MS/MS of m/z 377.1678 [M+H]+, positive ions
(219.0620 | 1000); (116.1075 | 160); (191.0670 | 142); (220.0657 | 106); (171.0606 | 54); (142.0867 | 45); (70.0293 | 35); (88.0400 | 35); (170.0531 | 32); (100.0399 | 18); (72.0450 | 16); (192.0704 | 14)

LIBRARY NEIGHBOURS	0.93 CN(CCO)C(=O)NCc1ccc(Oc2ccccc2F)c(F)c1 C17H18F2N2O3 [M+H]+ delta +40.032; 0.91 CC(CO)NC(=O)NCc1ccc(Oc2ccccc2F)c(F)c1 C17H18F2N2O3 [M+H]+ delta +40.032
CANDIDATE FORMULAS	C20H22F2N2O3 (+1.8 ppm), C22H29ClOS (-6.0 ppm), C26H20N2O (+7.9 ppm), C13H27F2N2O6P (+8.1 ppm); 96 CHNOPSFCl formulas within 10 ppm
FORMULA	C20H22F2N2O3
FRAGMENTS	219.0620 C13H9F2O+, 191.0670 C12H9F2+, 171.0606 C12H8F+, 170.0531 C12H7F+, 142.0867 C7H12NO2+, 116.1075 C6H14NO+, 88.0400 C3H6NO2+, 70.0293 C3H4NO+
SMILES	C(=O)(NCc1ccc(Oc2ccccc2F)c(F)c1)N1CCOCC1CC
NAME	3-ethyl-N-{[3-fluoro-4-(2-fluorophenoxy)phenyl]methyl}morpholine-4-carboxamide
INSTRUMENT	Bruker timsTOF Pro 2
COLLISION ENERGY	40 eV
CCS	193.2
